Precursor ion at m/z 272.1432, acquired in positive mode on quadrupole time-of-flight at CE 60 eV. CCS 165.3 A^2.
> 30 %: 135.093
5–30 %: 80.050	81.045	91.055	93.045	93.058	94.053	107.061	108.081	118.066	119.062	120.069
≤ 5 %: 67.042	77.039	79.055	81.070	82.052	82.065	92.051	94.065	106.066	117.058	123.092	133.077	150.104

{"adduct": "[M+H]+", "formula": "C12H21N3O2S", "groups": "sulfonamide, imidazole", "smiles": "C(C)CCS(=O)(=O)NCc1cn2c(n1)CCCC2"}
